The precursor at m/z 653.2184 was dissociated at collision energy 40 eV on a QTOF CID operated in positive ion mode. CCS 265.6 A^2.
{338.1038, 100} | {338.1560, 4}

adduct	[2M+Na]+
neutral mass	315.1138
formula	C17H18ClN3O
rdbe	10
